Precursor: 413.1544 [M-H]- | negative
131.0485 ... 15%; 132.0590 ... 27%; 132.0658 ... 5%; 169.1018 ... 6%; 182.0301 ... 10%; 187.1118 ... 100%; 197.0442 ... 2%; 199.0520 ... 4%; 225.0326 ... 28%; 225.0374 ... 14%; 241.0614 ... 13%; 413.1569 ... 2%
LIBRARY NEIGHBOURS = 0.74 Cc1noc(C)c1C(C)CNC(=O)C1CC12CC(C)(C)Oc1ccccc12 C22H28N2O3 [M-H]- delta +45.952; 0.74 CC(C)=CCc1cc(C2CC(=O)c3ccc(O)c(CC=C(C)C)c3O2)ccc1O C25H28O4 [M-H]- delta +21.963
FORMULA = C22H26N2O4S
FRAGMENTS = 225.0326 C9H9N2O3S-; 187.1118 C13H15O-; 132.0590 C9H8O-
SMILES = c1ccc2c(c1)OC(C)(C)CC21CC1C(=O)NC(C)c1cccc(S(N)(=O)=O)c1
INSTRUMENT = Bruker timsTOF Pro 2
COLLISION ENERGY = 40 eV
CCS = 202.7
